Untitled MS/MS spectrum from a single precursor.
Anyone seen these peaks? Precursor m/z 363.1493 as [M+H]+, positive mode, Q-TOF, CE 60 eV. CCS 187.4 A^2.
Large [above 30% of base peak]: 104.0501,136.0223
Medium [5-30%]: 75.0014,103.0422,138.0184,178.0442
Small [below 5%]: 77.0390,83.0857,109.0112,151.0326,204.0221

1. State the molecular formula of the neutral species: C17H22N4O3S
2. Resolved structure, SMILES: CCC(CC)(CC(=O)OC)NC(=O)Nc1nc(-c2ccccc2)ns1
3. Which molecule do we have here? methyl 3-ethyl-3-{[(3-phenyl-1,2,4-thiadiazol-5-yl)carbamoyl]amino}pentanoate
